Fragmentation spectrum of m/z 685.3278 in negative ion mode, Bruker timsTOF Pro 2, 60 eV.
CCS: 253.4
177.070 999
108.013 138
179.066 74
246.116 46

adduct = [2M-H]-
neutral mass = 343.1678
formula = C14H25N5O3S
groups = sulfonamide, urea, pyrrolidine, pyrazole
smiles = CCNS(=O)(=O)C1CCN(C(=O)Nc2cnn(C(C)(C)C)c2)C1
